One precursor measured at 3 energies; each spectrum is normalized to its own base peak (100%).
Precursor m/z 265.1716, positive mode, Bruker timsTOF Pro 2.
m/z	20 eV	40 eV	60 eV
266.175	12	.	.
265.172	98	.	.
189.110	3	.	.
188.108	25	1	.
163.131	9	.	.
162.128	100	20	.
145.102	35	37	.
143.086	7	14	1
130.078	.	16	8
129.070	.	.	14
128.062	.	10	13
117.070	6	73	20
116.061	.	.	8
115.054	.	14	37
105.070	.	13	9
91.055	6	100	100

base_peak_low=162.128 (C11H16N+); base_peak_high=91.055 (C7H7+)
1. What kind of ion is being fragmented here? [M+H]+
2. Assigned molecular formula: C15H21FN2O
3. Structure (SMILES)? O=C(NCCCF)N1CCC(Cc2ccccc2)C1
